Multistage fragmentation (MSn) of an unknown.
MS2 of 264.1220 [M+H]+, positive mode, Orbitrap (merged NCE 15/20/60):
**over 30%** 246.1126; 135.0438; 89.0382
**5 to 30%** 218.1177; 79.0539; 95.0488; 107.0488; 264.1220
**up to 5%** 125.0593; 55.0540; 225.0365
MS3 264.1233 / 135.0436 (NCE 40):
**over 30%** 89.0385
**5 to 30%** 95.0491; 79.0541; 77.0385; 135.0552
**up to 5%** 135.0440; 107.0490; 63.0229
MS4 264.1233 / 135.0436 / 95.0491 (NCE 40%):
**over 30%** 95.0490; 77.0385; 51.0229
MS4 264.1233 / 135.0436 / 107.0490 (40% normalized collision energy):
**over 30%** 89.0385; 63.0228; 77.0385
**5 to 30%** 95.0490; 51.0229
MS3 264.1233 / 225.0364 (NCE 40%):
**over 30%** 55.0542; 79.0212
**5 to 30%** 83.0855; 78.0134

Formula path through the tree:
C14H18NO4+, minus C6H11NO2 gives C8H7O2+, minus C2O gives C6H7O+
C14H18NO4+, minus C6H11NO2 gives C8H7O2+, minus CO gives C7H7O+
1. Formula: C14H17NO4
2. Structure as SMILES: C1CCC1(CNC(=O)c1ccc(CO)cc1)C(=O)O
